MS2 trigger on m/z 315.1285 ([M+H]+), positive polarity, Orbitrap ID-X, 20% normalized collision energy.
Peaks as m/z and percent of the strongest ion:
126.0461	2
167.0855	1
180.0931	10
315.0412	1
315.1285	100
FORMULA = C13H19FN4O2S
RDBE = 6
SMILES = CN(C1CCCN(c2ncncc2F)C1)S(=O)(=O)C1CC1
